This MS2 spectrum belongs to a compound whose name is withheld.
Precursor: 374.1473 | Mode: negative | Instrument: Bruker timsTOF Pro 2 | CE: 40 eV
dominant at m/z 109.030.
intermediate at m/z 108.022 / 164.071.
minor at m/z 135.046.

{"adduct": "[M+HCOO]-", "formula": "C16H19N5O3", "rdbe": "10", "groups": "urea, benzene ring", "smiles": "O=C(NCc1nnc2n1CCC2)NCC1COc2ccccc2O1"}
